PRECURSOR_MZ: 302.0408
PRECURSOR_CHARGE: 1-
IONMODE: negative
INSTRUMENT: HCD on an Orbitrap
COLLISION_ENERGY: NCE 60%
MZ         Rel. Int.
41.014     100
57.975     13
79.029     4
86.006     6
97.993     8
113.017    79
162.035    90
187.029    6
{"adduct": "[M-H]-", "neutral_mass": "303.0478", "precursor_ion": "C14H9FN3O2S-", "formula": "C14H10FN3O2S", "rdbe": "11", "groups": "amide; benzene ring; pyridine; thiazole; aryl fluoride", "smiles": "Cc1cnc(NC(=O)c2c[nH]c3c(F)cccc3c2=O)s1"}
